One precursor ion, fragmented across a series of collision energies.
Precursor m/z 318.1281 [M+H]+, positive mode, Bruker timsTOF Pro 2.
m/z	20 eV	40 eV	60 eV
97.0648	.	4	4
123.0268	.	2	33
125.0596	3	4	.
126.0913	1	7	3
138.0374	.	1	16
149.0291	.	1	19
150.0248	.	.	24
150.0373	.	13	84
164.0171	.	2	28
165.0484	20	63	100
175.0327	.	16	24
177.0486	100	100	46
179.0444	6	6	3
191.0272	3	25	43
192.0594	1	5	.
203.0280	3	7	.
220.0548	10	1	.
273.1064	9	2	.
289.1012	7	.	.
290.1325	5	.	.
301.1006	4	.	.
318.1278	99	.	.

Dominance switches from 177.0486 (C9H9N2S+) to 165.0484 (C8H9N2S+) across the collision energy range.
Elemental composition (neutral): C16H19N3O2S
What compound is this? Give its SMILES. Cc1ccc2nc(NC(=O)C3NCC34CCOCC4)sc2c1
